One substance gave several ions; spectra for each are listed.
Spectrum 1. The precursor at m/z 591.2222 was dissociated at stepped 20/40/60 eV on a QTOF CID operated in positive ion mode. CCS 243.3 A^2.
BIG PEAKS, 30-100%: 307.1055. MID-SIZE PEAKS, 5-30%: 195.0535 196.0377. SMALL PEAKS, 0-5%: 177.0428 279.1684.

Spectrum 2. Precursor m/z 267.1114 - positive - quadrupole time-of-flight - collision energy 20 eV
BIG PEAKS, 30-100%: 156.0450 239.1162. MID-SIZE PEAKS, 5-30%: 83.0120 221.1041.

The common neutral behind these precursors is 284.1165 from 591.2222 as [2M+Na]+, 284.1147 from 267.1114 as [M+H-H2O]+.
Q: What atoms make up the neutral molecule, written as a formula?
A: C16H16N2O3
Q: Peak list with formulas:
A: from the [2M+Na]+ precursor, 307.1055 C16H16N2NaO3+; 195.0535 C10H8N2NaO+
Q: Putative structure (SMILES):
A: O=C(NC1(C(=O)O)CCCC1)c1cccc2cccnc12
